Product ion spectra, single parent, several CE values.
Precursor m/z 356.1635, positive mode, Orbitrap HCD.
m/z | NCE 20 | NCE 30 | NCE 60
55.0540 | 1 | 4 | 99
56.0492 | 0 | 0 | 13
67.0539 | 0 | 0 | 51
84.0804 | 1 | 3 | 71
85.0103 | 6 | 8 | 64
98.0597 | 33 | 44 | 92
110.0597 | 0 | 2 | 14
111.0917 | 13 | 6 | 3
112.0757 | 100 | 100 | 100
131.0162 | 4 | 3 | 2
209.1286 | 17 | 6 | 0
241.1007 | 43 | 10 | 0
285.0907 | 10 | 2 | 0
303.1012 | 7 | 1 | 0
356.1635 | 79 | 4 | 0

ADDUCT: [M+H]+
FRAGMENTS: 241.1007 C11H17N2O2S+, 209.1286 C11H17N2O2+, 112.0757 C6H10NO+, 111.0917 C6H11N2+, 110.0597 C6H8NO+, 98.0597 C5H8NO+, 85.0103 C4H5S+, 84.0804 C5H10N+
FORMULA: C16H25N3O4S
SMILES: O=C(NC1CSC(C(=O)O)C1)C1CCN(C(=O)N2CCCC2)CC1
